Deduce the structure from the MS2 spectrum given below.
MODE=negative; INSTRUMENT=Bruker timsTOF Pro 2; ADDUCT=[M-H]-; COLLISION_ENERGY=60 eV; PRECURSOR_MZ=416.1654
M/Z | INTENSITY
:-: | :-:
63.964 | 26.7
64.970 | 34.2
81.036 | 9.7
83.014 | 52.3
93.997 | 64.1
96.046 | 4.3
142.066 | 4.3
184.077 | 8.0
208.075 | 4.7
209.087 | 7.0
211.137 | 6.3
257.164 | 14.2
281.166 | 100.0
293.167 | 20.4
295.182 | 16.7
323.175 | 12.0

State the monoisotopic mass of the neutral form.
417.1722
Precursor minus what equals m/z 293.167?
C2H5NO3S
Predicted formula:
C21H27N3O4S
Give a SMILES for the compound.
CNS(=O)(=O)c1cc(C(=O)N2Cc3ccccc3C3(CCN(C)CC3)C2)c(C)o1
